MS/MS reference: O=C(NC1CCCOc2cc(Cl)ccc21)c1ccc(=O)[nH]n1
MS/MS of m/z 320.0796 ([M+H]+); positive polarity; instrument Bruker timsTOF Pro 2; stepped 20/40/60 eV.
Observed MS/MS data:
minor (up to 5%): [192.0765 [C9H10N3O2+]	245.1025]
dominant (over 30%): [89.0388 [C7H5+]	146.0734	181.0420 [C10H10ClO+]	184.1083 [C8H14N3O2+]]
CCS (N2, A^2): 258.2
